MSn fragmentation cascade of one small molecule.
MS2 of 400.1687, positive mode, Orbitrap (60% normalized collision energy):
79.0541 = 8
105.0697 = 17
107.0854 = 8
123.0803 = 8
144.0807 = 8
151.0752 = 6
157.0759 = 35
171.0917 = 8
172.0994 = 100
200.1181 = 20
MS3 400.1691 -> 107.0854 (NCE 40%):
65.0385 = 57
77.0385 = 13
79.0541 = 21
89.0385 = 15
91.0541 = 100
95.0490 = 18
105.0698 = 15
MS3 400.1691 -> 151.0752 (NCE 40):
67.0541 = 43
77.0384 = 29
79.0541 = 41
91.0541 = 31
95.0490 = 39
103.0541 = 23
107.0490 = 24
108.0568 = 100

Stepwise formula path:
C21H26N3O3S+ -(C13H15N3O3S)-> C8H11+
Question: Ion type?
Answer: [M+H]+
Question: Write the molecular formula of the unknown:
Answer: C21H25N3O3S
Question: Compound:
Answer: 2-methoxy-4,5-dimethyl-N-{2-[4-(1-methyl-1H-pyrazol-5-yl)phenyl]ethyl}benzene-1-sulfonamide
Question: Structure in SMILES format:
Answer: COc1cc(C)c(C)cc1S(=O)(=O)NCCc1ccc(-c2ccnn2C)cc1
